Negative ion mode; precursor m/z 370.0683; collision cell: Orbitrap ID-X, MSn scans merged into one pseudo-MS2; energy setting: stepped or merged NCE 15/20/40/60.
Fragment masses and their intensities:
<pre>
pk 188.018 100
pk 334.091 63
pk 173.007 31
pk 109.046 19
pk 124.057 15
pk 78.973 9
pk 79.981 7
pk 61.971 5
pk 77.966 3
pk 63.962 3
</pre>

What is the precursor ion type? [M+Cl]-
What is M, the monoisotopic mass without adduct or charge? 335.0991
Which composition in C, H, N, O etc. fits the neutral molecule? C17H18FNO3S
Structure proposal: C1(O)(CNS(=O)(=O)c2ccc(F)cc2C)Cc2ccccc2C1
